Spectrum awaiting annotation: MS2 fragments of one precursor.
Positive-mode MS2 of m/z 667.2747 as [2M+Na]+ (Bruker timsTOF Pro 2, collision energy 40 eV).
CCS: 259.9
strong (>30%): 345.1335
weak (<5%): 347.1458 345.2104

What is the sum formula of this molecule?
C18H18N4O2
What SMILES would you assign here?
CCc1ccccc1NC(=O)CNC(=O)c1ccc2[nH]ncc2c1
